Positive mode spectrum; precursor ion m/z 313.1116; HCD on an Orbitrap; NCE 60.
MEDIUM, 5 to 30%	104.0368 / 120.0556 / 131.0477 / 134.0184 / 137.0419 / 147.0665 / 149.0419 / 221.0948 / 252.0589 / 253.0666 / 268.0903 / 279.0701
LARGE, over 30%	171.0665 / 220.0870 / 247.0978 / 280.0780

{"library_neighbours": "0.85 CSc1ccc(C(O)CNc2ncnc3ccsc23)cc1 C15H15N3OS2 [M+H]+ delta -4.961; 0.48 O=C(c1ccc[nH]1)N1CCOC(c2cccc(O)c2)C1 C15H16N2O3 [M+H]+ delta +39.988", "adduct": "[M+H]+", "candidate_formulas": "C16H16N4OS (-0.5 ppm), C12H19ClF2N2O3 (-2.9 ppm), C10H18ClF5N2O (+4.9 ppm); 26 CHNOPSFCl formulas within 5 ppm", "formula": "C16H16N4OS", "precursor_ion": "C16H17N4OS+", "fragments": "280.0780 C15H12N4S+, 247.0978 C15H11N4+, 171.0665 C9H7N4+", "smiles": "C(O)(CNc1ncnc2ncccc12)c1ccc(SC)cc1"}
